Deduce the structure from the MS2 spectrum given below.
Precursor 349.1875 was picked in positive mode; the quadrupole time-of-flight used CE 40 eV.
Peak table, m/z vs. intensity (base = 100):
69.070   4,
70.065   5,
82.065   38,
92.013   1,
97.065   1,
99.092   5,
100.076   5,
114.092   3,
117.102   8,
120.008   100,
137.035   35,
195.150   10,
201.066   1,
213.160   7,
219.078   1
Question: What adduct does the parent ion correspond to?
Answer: [M+H]+
Question: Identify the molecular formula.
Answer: C17H24N4O4
Question: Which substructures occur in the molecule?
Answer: amide; alcohol; piperidine
Question: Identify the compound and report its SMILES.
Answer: C1CCCC1C(=O)NC1CCN(C(=O)c2c[nH]c(C(N)=O)c2)CC1O
Question: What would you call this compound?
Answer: rac-4-[(3R,4R)-4-cyclopentaneamido-3-hydroxypiperidine-1-carbonyl]-1H-pyrrole-2-carboxamide
